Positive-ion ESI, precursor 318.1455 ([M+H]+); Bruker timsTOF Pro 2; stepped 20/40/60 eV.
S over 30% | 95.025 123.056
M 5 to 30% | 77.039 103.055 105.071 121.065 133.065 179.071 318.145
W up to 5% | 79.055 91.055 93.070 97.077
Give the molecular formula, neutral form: C16H19N3O4. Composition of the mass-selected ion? C16H20N3O4+. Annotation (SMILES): CCn1cc(C(=O)NCCc2ccc(OCC(=O)O)cc2)cn1.
